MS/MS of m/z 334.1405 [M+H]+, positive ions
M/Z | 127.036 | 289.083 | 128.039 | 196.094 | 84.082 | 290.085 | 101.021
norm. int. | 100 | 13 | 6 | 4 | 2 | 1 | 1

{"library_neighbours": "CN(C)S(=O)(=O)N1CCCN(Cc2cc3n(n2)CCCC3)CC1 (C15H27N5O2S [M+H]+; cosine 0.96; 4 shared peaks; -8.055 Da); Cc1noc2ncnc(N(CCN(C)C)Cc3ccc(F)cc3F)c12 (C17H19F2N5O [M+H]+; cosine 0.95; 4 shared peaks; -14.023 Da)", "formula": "C14H21F2N3O2S", "groups": "tertiary amine, sulfonamide, benzene ring, piperidine, aryl fluoride", "smiles": "CN(C)S(=O)(=O)NC1CCCN(Cc2c(F)cccc2F)C1", "name": "({1-[(2,6-difluorophenyl)methyl]piperidin-3-yl}sulfamoyl)dimethylamine", "instrument": "Bruker timsTOF Pro 2", "collision_energy": "40 eV", "ccs": "172.7"}
